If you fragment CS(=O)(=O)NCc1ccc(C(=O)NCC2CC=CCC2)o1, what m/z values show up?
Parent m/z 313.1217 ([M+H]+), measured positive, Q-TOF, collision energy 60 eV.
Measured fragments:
m/e           Relative %
66.034        7
67.055        13
77.039        13
78.034        2
79.018        10
79.055        4
81.034        19
91.055        12
93.070        6
94.030        33
95.014        48
95.050        4
95.086        10
96.046        4
109.029       5
110.061       8
122.025       100
130.066       6
138.054       3
158.061       5
